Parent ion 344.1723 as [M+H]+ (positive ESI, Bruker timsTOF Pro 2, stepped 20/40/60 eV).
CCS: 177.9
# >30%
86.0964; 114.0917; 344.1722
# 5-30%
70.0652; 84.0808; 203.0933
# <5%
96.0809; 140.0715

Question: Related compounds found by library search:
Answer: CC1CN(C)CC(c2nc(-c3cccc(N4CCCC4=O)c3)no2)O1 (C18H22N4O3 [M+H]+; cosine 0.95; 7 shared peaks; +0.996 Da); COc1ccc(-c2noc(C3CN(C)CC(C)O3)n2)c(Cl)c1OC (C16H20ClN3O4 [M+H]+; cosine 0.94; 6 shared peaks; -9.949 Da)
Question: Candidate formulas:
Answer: C17H21N5O3 (+1.7 ppm), C14H25ClF3N3O (+3.5 ppm), C13H25F3N3O2P (+4.0 ppm), C11H26ClN5O5 (+8.1 ppm); 41 CHNOPSFCl formulas within 10 ppm
Question: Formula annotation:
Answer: C17H21N5O3
Question: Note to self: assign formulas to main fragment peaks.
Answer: 203.0933 C10H11N4O+; 114.0917 C6H12NO+; 86.0964 C5H12N+; 84.0808 C5H10N+; 70.0652 C4H8N+
Question: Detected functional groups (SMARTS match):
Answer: tertiary amine; urea; benzene ring; morpholine
Question: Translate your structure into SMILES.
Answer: CC1CN(C)CC(c2nc(-c3cccc(N4CCNC4=O)c3)no2)O1
Question: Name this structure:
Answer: 1-(3-{5-[(2R,6R)-4,6-dimethylmorpholin-2-yl]-1,2,4-oxadiazol-3-yl}phenyl)imidazolidin-2-one
